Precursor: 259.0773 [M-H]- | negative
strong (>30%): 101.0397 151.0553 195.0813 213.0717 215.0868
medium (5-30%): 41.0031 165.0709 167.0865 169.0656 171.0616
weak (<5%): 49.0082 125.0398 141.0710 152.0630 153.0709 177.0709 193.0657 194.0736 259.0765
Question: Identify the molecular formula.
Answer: C15H13FO3
Question: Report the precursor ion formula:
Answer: C15H12FO3-
Question: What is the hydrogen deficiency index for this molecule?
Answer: 9
Question: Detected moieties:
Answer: carboxylic acid; alcohol; benzene ring; aryl fluoride
Question: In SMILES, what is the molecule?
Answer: CC(O)(C(=O)O)c1ccc(-c2ccccc2)c(F)c1
Question: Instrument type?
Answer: Orbitrap ID-X, MSn scans merged into one pseudo-MS2
Question: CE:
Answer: NCE 15/20/40/60 merged
